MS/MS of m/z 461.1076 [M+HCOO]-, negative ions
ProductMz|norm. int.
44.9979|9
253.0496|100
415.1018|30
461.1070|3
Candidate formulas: C14H16F3N8O2P (+1.9 ppm), C21H20O9 (-3.2 ppm), C14H26Cl2F4N2OS (+3.6 ppm), C19H20ClF3N2O3 (-4.9 ppm); 117 CHNOPSFCl formulas within 5 ppm
Proposed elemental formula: C21H20O9
Ion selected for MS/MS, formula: C22H21O11-
Formula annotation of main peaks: 415.1018 C21H19O9-; 253.0496 C15H9O4-; 44.9979 CHO2-
Compound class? Isoflavonoids / Isoflavonoid O-glycosides
Structural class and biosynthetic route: Shikimates and Phenylpropanoids; Isoflavonoids; Isoflavones
Name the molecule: Daidzin
Structure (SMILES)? O=c1c(-c2ccc(O)cc2)coc2cc(OC3OC(CO)C(O)C(O)C3O)ccc12
Organism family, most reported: Fabaceae
MS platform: Orbitrap ID-X
CE: NCE 15
